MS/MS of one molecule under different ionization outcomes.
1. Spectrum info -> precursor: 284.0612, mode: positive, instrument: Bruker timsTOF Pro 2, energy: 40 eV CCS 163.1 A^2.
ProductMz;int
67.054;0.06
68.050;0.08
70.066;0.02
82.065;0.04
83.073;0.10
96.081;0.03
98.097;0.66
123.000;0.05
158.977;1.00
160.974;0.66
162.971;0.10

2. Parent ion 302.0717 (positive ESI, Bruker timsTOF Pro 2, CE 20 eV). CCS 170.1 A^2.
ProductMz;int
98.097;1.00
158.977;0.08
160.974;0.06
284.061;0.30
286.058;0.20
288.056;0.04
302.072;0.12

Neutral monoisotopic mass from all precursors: 301.0645 from 284.0612 as [M+H-H2O]+; 301.0644 from 302.0717 as [M+H]+.
{"formula": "C14H17Cl2NO2", "fragments": "from the [M+H-H2O]+ precursor, 158.977 C7H5Cl2+, 98.097 C6H12N+, 83.073 C5H9N+, 68.050 C4H6N+, 67.054 C5H7+", "smiles": "N(C)(CC(O)C1CC1)C(=O)Cc1ccc(Cl)c(Cl)c1"}
